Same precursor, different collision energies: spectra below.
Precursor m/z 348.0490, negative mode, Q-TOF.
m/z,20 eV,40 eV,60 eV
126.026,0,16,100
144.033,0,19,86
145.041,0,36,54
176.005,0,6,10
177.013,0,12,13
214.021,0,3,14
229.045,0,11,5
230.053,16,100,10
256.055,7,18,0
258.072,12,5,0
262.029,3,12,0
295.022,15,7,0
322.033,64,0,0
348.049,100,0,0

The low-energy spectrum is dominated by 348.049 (C15H14N3O3S2-), the high-energy spectrum by 126.026 (C5H6N2S-).
Adduct	[M-H]-
Fragments	322.033 C13H12N3O3S2-; 295.022 C12H11N2O3S2-; 230.053 C12H10N2OS-; 229.045 C12H9N2OS-; 214.021 C11H6N2OS-; 177.013 C8H5N2OS-; 176.005 C8H4N2OS-; 126.026 C5H6N2S-
Formula	C15H15N3O3S2
Smiles	C#CCNS(=O)(=O)c1cccc(C(=O)Nc2nc(C)c(C)s2)c1
